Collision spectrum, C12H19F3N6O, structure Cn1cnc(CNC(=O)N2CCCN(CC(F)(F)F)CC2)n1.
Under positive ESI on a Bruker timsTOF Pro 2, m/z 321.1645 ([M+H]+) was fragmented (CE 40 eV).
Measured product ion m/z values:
Peak: 96.056, Intensity: 1.000 | Peak: 181.059, Intensity: 0.733 [C6H8F3N2O+] | Peak: 183.111, Intensity: 0.677 [C7H14F3N2+] | Peak: 140.069, Intensity: 0.426 [C5H9F3N+] | Peak: 139.062, Intensity: 0.193 [C5H7N4O+] | Peak: 155.079, Intensity: 0.183 [C5H10F3N2+] | Peak: 126.053, Intensity: 0.128 [C4H7F3N+] | Peak: 180.087, Intensity: 0.102 [C7H10N5O+] | Peak: 98.085, Intensity: 0.095 [C5H10N2+] | Peak: 112.037, Intensity: 0.085 [C3H5F3N+] | Peak: 209.091, Intensity: 0.075 [C8H12F3N2O+] | Peak: 181.095, Intensity: 0.056 [C7H12F3N2+] | Peak: 153.064, Intensity: 0.041 [C5H8F3N2+] | Peak: 69.045, Intensity: 0.038 [C3H5N2+] | Peak: 167.080, Intensity: 0.030 [C6H10F3N2+] | Peak: 138.053, Intensity: 0.027 [C5H7F3N+]
